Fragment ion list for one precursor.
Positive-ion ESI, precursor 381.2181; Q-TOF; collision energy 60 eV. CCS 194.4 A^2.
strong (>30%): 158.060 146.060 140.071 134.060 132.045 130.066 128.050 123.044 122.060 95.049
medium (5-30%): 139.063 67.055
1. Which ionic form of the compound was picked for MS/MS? [M+H]+
2. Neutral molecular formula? C23H28N2O3
3. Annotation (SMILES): COc1ccc(OC(C)C)c(NC2CCC3(CC2)C(=O)Nc2ccccc23)c1
